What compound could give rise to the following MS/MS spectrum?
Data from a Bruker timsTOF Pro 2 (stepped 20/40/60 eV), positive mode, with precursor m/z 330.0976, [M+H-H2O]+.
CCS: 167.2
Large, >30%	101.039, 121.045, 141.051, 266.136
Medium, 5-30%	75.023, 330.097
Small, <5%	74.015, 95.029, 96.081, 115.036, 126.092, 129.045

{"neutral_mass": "347.1003", "precursor_ion": "C15H18F2NO3S+", "fragments": "141.051 C8H7F2+; 126.092 C7H12NO+; 121.045 C8H6F+; 101.039 C8H5+; 75.023 C6H3+", "formula": "C15H19F2NO4S", "rdbe": "6", "groups": "carboxylic acid, sulfonamide, benzene ring, piperidine, aryl fluoride", "smiles": "C(=O)(O)CC1CCCN(S(=O)(=O)CCc2c(F)cccc2F)C1"}
